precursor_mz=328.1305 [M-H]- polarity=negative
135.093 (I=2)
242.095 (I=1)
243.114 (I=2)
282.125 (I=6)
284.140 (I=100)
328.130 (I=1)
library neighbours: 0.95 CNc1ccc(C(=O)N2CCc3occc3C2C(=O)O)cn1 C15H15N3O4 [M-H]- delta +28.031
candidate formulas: C17H19N3O4 (+0.7 ppm), C18H15N7 (-3.4 ppm), C12H28ClN3OS2 (+4.7 ppm), C8H18F3N9S (+6.0 ppm); 48 CHNOPSFCl formulas within 10 ppm
formula: C17H19N3O4
fragments: 284.140 C16H18N3O2-, 282.125 C16H16N3O2-
smiles: CC(C)Nc1ccc(C(=O)N2CCc3occc3C2C(=O)O)cn1
instrument: Bruker timsTOF Pro 2
collision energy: 20 eV
ccs: 194.8
